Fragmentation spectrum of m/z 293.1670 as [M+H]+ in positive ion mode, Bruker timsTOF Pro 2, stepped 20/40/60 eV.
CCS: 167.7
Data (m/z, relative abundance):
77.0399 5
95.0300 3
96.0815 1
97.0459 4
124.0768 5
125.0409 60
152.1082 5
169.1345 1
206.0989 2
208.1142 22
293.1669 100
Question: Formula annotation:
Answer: C16H21FN2O2
Question: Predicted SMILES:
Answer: O=C1CCCN1C1CCN(Cc2cc(O)cc(F)c2)CC1
